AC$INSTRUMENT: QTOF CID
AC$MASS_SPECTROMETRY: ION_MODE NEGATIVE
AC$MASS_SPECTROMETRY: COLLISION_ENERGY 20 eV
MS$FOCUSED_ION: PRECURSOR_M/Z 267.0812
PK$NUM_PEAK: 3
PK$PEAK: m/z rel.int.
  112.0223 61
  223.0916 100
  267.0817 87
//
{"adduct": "[M-H]-", "candidate_formulas": "C12H16N2O3S (+1.2 ppm), C7H11F3N6O2 (-4.0 ppm), C10H21O4PS (-5.0 ppm), C9H15ClF2N4O (-6.6 ppm); 29 CHNOPSFCl formulas within 10 ppm", "formula": "C12H16N2O3S", "fragments": "223.0916 C11H15N2OS-, 112.0223 C5H6NS-", "groups": "carboxylic acid, amide, piperidine, thiazole", "smiles": "Cc1nc(C(=O)N2CCCC(C(=O)O)C2)c(C)s1"}
